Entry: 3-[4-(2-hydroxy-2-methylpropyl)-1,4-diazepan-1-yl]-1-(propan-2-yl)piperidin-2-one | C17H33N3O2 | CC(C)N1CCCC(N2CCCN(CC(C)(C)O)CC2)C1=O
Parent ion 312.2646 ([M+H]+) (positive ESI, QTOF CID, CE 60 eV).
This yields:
[70.065, 100%] C4H8N+
[82.065, 29%] C5H8N+
[84.081, 32%] C5H10N+
[98.097, 57%] C6H12N+
[100.112, 34%] C6H14N+
[110.097, 35%] C7H12N+
[111.092, 52%] C6H11N2+
[112.112, 93%] C7H14N+
CCS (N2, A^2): 172.6
